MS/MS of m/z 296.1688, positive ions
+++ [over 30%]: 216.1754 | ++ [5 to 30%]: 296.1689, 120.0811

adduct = [M+H]+
neutral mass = 295.1606
formula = C16H25NO2S
groups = sulfone, aniline nitrogen, benzene ring
smiles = CC1CCCCC1CNc1ccccc1CS(C)(=O)=O
instrument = Bruker timsTOF Pro 2
collision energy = 20 eV
ccs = 168.8
